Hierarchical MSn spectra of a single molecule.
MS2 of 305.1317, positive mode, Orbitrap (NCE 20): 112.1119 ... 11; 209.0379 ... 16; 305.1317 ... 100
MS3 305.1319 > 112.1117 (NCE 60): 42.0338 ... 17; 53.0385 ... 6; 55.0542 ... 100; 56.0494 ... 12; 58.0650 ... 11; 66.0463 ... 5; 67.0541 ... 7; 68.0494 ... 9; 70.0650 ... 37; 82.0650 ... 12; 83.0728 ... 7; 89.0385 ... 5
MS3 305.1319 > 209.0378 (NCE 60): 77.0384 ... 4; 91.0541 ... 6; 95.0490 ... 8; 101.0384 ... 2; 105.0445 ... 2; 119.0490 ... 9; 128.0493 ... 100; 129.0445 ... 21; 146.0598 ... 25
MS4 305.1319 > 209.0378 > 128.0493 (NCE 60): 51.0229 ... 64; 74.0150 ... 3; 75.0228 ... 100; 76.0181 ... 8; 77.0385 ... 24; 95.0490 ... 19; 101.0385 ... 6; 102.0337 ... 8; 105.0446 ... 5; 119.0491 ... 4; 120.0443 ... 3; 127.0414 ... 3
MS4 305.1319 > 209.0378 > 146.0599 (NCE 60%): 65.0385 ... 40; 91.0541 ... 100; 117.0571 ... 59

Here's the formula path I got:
C16H21N2O2S+ -(C9H7NO2S)-> C7H14N+
C16H21N2O2S+ -(C7H12)-> C9H9N2O2S+ -(H3NO2S)-> C9H6N+
1. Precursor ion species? [M+H]+
2. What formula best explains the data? C16H20N2O2S
3. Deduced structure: CC1CCCC(C)N1S(=O)(=O)c1cccc2cccnc12
4. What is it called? 8-[(2,6-dimethyl-1-piperidinyl)sulfonyl]quinoline
